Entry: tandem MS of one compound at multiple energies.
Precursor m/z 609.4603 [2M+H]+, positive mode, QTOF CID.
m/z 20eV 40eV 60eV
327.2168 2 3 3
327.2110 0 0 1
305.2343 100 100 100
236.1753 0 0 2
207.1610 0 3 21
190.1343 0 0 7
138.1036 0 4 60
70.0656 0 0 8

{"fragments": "305.2343 C17H29N4O+; 207.1610 C11H19N4+; 138.1036 C7H12N3+", "formula": "C17H28N4O", "smiles": "CC(C)CCC(=O)N1CCCC1c1nnc2n1CCCCC2", "name": "4-methyl-1-(2-{5H,6H,7H,8H,9H-[1,2,4]triazolo[4,3-a]azepin-3-yl}pyrrolidin-1-yl)pentan-1-one"}
